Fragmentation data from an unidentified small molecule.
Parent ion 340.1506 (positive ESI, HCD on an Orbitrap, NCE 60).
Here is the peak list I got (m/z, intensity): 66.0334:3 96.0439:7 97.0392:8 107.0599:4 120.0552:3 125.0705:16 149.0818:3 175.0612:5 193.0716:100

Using [M+H]+, the arithmetic 340.1506 - 1.0073 gives 339.1433 Da for M.
A 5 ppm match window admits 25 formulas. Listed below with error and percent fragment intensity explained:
C15H21N3O6 +0.8 ppm, 31%
C13H23F2N3O3S +1.5 ppm, 92%
C16H25N3OS2 -1.7 ppm, 95%
C16H17N7O2 -3.1 ppm, 100%
C16H22FN3O2S +4.9 ppm, 31%
Annotation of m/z 149.0818 as C7H9N4+ requires C16H17N7O2; C16H25N3OS2 cannot supply it.
We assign C16H17N7O2, which fits the MS/MS peaks best (-3.1 ppm; RDBE = 12).
Assigned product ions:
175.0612 C8H7N4O+, loss of C8H11N3O
125.0705 C6H9N2O+, loss of C10H9N5O
107.0599 C6H7N2+, loss of C10H11N5O2
97.0392 C4H5N2O+, loss of C12H13N5O
96.0439 C5H6NO+, loss of C11H12N6O
Bond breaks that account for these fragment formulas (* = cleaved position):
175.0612 *C(=O)c1nc2nc(C)cc(C)n2n1
97.0392 *Oc1ncccn1
96.0439 *C(=O)N1CCC(*)C1
We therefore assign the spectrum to Cc1cc(C)n2nc(C(=O)N3CCC(Oc4ncccn4)C3)nc2n1, a compound of formula C16H17N7O2.
